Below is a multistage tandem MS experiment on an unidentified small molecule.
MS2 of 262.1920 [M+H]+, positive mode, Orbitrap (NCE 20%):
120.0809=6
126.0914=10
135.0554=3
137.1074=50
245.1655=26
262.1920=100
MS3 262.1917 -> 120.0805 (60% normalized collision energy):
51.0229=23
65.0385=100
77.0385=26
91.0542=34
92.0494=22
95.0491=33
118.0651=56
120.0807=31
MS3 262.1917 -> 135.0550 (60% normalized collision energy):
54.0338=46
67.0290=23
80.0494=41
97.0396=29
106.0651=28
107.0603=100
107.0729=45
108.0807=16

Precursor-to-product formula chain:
C15H24N3O+ -(C7H14N2O)-> C8H10N+
Question: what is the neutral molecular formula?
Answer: C15H23N3O
Question: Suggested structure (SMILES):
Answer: Cc1ccncc1CCNC(=O)C1CCC(N)CC1
